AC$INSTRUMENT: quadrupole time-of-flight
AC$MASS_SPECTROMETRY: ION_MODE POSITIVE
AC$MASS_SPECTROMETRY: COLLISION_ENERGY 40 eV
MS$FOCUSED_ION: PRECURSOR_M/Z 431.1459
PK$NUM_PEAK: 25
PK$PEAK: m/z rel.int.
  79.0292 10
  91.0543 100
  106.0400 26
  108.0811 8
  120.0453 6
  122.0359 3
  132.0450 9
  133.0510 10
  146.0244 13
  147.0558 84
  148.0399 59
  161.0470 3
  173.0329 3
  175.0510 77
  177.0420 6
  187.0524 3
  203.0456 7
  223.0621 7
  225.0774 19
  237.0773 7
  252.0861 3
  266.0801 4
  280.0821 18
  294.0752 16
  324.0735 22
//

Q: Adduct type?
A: [M+H]+
Q: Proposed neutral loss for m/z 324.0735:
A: C7H9N
Q: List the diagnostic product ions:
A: 91.0543 = benzyl/tropylium
Q: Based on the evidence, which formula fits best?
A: C22H18N6O4
Q: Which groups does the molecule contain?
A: amide; benzene ring; pyrimidine
Q: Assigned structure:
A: O=C(Cn1c(-c2ncccn2)noc1=O)Nc1ccccc1C(=O)NCc1ccccc1
